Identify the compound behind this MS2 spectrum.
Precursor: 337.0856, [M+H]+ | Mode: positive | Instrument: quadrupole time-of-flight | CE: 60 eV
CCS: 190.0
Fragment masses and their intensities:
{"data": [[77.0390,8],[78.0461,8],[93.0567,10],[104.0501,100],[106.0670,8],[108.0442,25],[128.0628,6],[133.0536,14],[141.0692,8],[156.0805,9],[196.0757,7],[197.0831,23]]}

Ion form [M+H]+; neutral M computed as 337.0856 - 1.0073 = 336.0783.
102 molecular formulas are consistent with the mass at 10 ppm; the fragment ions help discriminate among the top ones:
C13H10F2N6O3 +0.2 ppm, 100%
C10H15Cl2FN8 +0.7 ppm, 100%
C15H16N2O5S +1.0 ppm, 100%
C18H13ClN4O +1.6 ppm, 100%
No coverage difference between C15H16N2O5S and C13H10F2N6O3 was observed; formula = C15H16N2O5S (+1.0 ppm, RDBE 9).
Identify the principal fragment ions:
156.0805 C11H10N+, loss of C4H7NO5S
133.0536 C8H7NO+, loss of C7H10NO4S
108.0442 C6H6NO+, loss of C9H11NO4S
104.0501 C7H6N+, loss of C8H11NO5S
78.0461 C6H6+, loss of C9H11N2O5S
Fragment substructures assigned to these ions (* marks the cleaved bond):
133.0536 *CC(=O)Nc1ccc(*)cc1
108.0442 *Nc1ccc(O*)cc1
The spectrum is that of 2-methoxy-N-[4-(4-sulfamoylphenoxy)phenyl]acetamide, C15H16N2O5S, SMILES COCC(=O)Nc1ccc(Oc2ccc(S(N)(=O)=O)cc2)cc1.
